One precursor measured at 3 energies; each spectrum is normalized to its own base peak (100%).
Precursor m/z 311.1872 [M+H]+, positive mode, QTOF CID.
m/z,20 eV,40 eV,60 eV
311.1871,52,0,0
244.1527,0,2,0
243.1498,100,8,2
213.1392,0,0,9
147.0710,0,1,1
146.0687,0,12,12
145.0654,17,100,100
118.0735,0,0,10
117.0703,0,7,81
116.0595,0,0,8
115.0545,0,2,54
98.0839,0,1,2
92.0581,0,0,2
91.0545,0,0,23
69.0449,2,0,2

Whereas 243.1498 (C15H19N2O+) is the most intense fragment under gentle conditions, 145.0654 (C10H9O+) prevails under harsh ones.
FORMULA: C18H22N4O
SMILES: CN1CCN(C(=O)c2ccc3c(c2)CCC3)CC1c1ncc[nH]1
NAME: 4-(2,3-dihydro-1H-indene-5-carbonyl)-2-(1H-imidazol-2-yl)-1-methylpiperazine
